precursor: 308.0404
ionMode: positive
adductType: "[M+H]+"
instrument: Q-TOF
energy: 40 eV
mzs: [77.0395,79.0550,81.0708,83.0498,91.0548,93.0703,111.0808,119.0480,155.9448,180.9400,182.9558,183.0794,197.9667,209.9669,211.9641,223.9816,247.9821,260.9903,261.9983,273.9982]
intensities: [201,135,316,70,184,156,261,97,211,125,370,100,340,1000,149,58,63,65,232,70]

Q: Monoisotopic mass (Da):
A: 307.0320
Q: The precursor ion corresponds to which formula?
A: C13H15BrN3O+
Q: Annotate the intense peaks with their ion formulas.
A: 209.9669 C7H5BrN3+; 197.9667 C6H5BrN3+; 182.9558 C6H4BrN2+; 111.0808 C7H11O+; 81.0708 C6H9+
Q: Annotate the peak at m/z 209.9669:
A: C7H5BrN3+
Q: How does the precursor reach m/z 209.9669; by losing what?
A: C6H10O
Q: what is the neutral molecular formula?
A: C13H14BrN3O
Q: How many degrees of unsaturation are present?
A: 8
Q: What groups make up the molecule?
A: aniline nitrogen, nitrile, pyridine, aryl bromide
Q: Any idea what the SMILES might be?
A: N#Cc1cc(Br)cnc1NC1CC12CCOCC2
